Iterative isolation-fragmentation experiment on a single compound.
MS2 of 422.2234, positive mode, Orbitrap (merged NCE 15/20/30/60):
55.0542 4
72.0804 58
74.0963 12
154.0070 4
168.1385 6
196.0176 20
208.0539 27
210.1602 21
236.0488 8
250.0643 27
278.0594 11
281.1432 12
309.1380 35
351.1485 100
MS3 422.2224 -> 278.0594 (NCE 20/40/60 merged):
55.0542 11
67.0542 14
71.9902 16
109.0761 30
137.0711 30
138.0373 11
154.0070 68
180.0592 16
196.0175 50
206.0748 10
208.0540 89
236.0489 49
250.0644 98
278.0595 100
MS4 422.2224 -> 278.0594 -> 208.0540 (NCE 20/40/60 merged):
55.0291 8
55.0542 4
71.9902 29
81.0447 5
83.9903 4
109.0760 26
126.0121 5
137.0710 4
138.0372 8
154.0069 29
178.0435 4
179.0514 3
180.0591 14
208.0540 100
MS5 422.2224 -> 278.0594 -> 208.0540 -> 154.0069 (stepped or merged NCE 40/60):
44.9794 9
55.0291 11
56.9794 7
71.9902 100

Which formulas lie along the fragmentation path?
C20H32N5O3S+ -(C8H20N2)-> C12H12N3O3S+ -(C3H2O2)-> C9H10N3OS+ -(C4H6)-> C5H4N3OS+
Adduct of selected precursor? [M+H]+. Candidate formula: C20H31N5O3S. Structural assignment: CCCCNC(=O)C1CCN(c2nc(NC(C)=O)c(C(=O)N3CCCC3)s2)CC1. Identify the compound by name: N-BUTYL-1-[4-ACETAMIDO-5-(PYRROLIDINE-1-CARBONYL)-1,3-THIAZOL-2-YL]PIPERIDINE-4-CARBOXAMIDE.
